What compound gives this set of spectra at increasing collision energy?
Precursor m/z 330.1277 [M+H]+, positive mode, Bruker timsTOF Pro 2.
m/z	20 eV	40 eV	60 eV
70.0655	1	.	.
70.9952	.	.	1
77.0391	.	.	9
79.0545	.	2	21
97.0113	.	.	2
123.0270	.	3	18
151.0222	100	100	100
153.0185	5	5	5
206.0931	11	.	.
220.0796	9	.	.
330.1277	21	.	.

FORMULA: C17H19N3O2S
SMILES: O=C(c1cc2c(s1)CCC2)N1CCCC1c1noc(C2CC2)n1
